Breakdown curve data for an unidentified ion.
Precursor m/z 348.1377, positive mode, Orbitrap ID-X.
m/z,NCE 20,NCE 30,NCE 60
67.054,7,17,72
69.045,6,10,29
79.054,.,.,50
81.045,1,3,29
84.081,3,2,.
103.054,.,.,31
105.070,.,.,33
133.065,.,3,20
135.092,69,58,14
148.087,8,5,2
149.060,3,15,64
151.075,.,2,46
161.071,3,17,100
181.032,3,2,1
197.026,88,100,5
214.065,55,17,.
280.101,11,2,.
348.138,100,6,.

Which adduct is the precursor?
[M+H]+
Best-fit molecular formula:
C17H21N3O3S
Structural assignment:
CC1Cc2cc(S(=O)(=O)NC3CC(Cn4cccn4)C3)ccc2O1
